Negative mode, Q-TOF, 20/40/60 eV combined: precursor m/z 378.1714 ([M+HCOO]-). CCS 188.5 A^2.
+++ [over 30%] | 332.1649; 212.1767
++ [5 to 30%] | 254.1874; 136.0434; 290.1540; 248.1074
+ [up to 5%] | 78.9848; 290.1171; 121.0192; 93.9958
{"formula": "C14H27N3O4S", "smiles": "CC(=O)N1CCCC1C(=O)NCCCN(C(C)C)S(C)(=O)=O"}
